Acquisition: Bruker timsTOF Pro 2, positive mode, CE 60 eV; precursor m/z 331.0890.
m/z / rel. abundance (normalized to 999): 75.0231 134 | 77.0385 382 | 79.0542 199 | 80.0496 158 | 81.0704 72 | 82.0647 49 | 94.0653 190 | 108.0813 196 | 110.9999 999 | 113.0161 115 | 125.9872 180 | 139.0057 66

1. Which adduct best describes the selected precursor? [M+H]+
2. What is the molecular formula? C14H19ClN2O3S
3. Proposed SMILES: COc1ccc(Cl)cc1S(=O)(=O)N1CC2CCC(N)C2C1
